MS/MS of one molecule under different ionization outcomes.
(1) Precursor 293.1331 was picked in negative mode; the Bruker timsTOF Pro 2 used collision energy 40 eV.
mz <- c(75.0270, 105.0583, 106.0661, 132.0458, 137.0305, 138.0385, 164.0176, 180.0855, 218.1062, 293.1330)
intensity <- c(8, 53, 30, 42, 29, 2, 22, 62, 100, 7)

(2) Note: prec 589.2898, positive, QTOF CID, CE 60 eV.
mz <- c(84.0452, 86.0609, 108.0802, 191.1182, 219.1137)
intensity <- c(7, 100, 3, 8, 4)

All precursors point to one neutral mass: 294.1404 from 293.1331 as [M-H]-, 294.1413 from 589.2898 as [2M+H]+.
{"formula": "C15H22N2O2S", "fragments": "from the [2M+H]+ precursor, 219.1137 C12H15N2O2+; 191.1182 C11H15N2O+; 108.0802 C7H10N+; 86.0609 C4H8NO+; 84.0452 C4H6NO+", "smiles": "CC(C)SCc1cccc(NC(=O)C2COCCN2)c1", "name": "N-{3-[(propan-2-ylsulfanyl)methyl]phenyl}morpholine-3-carboxamide"}
